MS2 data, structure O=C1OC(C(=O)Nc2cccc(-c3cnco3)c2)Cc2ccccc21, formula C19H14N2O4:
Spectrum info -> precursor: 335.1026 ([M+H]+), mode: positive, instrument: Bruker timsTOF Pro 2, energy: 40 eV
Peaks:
91.0547:25[C7H7+] 103.0547:23[C8H7+] 116.0500:12[C8H6N+] 119.0495:82[C8H7O+] 131.0502:100[C9H7O+] 133.0289:16[C8H5O2+] 144.0450:10[C9H6NO+] 159.0559:16[C9H7N2O+] 187.0508:17[C10H7N2O2+] 275.0826:10[C17H11N2O2+] 289.0978:12[C18H13N2O2+]
CCS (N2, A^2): 191.8
